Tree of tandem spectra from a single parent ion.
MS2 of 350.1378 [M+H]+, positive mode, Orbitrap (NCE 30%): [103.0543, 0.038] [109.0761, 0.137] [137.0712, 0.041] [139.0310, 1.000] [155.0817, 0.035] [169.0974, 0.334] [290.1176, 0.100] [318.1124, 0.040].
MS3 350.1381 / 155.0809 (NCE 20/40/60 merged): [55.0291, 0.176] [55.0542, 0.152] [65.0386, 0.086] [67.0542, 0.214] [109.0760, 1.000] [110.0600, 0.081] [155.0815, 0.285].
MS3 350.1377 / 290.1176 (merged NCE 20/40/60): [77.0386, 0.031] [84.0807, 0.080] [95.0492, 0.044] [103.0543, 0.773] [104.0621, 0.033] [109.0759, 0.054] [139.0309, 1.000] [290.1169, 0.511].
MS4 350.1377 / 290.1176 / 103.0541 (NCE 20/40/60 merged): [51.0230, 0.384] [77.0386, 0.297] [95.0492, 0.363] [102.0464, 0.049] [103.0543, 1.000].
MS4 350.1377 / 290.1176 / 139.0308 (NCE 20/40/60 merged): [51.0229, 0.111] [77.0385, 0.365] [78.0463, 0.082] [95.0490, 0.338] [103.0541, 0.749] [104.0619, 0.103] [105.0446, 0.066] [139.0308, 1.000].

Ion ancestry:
C16H21ClN5O2+, minus C2H4O2 gives C14H17ClN5+, minus C6H10ClN5 gives C8H7+
C16H21ClN5O2+, minus C2H4O2 gives C14H17ClN5+, minus C6H9N5 gives C8H8Cl+
Formula: C16H20ClN5O2. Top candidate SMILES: COC(=O)C1CCN(c2nnnn2CCc2ccc(Cl)cc2)CC1.
